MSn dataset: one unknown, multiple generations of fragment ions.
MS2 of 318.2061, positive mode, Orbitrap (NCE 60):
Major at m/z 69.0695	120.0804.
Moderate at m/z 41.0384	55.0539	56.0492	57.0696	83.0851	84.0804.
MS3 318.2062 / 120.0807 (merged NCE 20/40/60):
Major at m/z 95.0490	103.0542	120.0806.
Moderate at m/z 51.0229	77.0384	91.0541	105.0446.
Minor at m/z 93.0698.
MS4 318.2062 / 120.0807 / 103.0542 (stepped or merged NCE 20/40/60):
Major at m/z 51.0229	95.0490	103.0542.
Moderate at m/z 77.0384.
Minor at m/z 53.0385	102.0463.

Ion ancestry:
C19H28NO3+, minus C11H18O3 gives C8H10N+, minus H3N gives C8H7+
{"adduct": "[M+H]+", "formula": "C19H27NO3", "class": "Carboxylic acids and derivatives / Amino acids, peptides, and analogues", "smiles": "CC(C)C1CCC(C(=O)NC(Cc2ccccc2)C(=O)O)CC1", "name": "nateglinide"}
